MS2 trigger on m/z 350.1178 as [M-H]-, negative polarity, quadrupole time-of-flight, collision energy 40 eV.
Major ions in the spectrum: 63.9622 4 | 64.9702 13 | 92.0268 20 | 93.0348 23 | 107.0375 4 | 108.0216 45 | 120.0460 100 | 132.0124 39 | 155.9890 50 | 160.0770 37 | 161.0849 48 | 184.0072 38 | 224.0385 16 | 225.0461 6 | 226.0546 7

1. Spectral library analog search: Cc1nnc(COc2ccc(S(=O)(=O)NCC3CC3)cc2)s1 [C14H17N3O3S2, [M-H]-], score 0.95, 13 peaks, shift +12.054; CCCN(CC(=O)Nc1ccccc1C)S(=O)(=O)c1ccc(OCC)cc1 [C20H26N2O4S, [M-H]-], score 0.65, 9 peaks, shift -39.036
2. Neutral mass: 351.1253
3. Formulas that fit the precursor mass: C16H21N3O4S (-0.6 ppm), C13H19F2N3O6 (+2.5 ppm), C12H14F5N7 (+5.7 ppm), C12H21N3O9 (-7.7 ppm); 75 CHNOPSFCl formulas within 10 ppm
4. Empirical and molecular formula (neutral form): C16H21N3O4S
5. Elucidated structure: CC(C)c1nnc(COc2ccc(S(=O)(=O)NCC3CC3)cc2)o1
